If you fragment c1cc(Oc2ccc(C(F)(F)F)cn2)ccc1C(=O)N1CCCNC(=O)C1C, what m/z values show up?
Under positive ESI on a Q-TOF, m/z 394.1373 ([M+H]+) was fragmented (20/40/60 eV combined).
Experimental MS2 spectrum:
218.042 3
238.048 33
266.044 100
323.102 10
366.144 7
394.139 6
Ion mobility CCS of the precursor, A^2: 183.6
